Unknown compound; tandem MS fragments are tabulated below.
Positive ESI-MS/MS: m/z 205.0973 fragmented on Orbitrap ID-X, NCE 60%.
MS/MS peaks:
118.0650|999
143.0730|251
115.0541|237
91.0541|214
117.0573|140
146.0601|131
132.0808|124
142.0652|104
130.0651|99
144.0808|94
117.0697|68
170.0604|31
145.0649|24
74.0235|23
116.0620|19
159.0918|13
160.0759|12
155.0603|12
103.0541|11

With [M+H]+ as the ion type, we get M = 205.0973 - 1.0073 = 204.0900.
Even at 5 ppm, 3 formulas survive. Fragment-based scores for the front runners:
C11H12N2O2 +0.7 ppm, 98%
C8H13FN2O3 -4.9 ppm, 1%
C6H13ClN6 +4.9 ppm, 0%
Since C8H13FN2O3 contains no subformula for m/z 143.0730, and C11H12N2O2 yields C10H9N+, the latter is preferred.
Formula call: C11H12N2O2 | +0.7 ppm | RDBE 7
Candidate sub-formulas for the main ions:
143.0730 C10H9N+, loss of CH4NO2
142.0652 C10H8N+, loss of CH5NO2
132.0808 C9H10N+, loss of C2H3NO2
130.0651 C9H8N+, loss of glycine (C2H5NO2); indolylmethyl (quinolinium)
118.0650 C8H8N+, loss of C3H5NO2
117.0573 C8H7N+, loss of C3H6NO2
115.0541 C9H7+, loss of C2H6N2O2
Explained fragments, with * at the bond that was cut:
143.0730 *C(*)Cc1c[nH]c2ccccc12
142.0652 *C(*)Cc1c[nH]c2ccccc12
132.0808 *Cc1c[nH]c2ccccc12
130.0651 *Cc1c[nH]c2ccccc12
Identification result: tryptophan (C11H12N2O2) with SMILES NC(Cc1c[nH]c2ccccc12)C(=O)O.
